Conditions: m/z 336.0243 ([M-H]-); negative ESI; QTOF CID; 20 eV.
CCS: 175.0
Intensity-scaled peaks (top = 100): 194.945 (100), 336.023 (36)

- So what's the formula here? C15H16BrNO3
- What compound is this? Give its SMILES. CC1OCCC1(C)NC(=O)c1cc2cc(Br)ccc2o1
